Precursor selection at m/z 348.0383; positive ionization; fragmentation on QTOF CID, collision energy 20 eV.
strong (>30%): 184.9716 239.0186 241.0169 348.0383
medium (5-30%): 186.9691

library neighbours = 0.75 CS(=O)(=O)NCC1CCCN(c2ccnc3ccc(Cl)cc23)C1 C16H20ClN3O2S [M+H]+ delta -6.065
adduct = [M+H]+
neutral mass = 347.0303
formula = C12H18BrN3O2S
fragments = 239.0186 C10H12BrN2+; 184.9716 C6H6BrN2+
smiles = CN(C1CCN(c2ccc(Br)cn2)CC1)S(C)(=O)=O
